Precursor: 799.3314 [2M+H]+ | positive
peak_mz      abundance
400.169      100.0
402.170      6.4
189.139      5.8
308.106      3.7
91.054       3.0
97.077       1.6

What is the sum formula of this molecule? C21H25N3O3S. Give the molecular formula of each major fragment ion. 308.106 C14H18N3O3S+, 189.139 C12H17N2+. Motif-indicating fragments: 91.054 = benzyl/tropylium. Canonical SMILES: O=C(CN1CCN(Cc2ccccc2)CC1)Nc1ccc2c(c1)S(=O)(=O)CC2. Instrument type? Bruker timsTOF Pro 2. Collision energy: 20/40/60 eV combined. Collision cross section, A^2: 273.7.
